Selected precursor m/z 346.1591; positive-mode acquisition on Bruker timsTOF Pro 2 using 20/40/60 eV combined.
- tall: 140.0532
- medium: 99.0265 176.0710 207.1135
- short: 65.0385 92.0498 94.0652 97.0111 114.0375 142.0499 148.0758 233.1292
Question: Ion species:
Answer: [M+H]+
Question: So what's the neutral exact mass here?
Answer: 345.1511
Question: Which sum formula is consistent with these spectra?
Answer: C18H23N3O2S
Question: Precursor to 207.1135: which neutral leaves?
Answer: C7H9NS
Question: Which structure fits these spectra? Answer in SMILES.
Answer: CCC(=O)Nc1cccc(C(=O)N(C)C(C)c2sc(C)nc2C)c1
Question: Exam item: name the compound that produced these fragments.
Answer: N-[1-(2,4-dimethyl-1,3-thiazol-5-yl)ethyl]-N-methyl-3-propanamidobenzamide
